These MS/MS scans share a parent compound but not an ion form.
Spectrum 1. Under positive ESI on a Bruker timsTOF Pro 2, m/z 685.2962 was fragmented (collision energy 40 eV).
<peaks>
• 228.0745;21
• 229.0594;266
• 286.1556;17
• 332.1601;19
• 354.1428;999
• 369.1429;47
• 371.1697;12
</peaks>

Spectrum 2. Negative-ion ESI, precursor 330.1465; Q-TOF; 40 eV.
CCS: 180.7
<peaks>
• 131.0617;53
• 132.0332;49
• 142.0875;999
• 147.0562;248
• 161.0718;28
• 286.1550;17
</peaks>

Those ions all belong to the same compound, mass 331.1535 from 685.2962 as [2M+Na]+, 331.1538 from 330.1465 as [M-H]-.
{"formula": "C17H21N3O4", "fragments": "from the [M-H]- precursor, 147.0562 C8H7N2O-, 142.0875 C7H12NO2-, 132.0332 C7H4N2O-, 131.0617 C8H7N2-", "smiles": "Cn1c(=O)n(CC(=O)NC2(C(=O)O)CCCCC2)c2ccccc21"}
